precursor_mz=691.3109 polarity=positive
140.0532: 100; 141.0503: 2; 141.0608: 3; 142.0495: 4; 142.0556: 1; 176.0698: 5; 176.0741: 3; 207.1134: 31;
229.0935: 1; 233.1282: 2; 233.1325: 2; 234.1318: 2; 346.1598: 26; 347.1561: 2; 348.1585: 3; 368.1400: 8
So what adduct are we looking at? [2M+H]+
Monoisotopic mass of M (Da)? 345.1511
Which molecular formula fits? C18H23N3O2S
Functional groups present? amide; benzene ring; thiazole
Enter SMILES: CC(c1sc(C)nc1C)N(C)C(=O)c1cccc(NC(=O)CC)c1
Which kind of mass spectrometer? Bruker timsTOF Pro 2
Collision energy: 40 eV
Collision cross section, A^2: 261.6
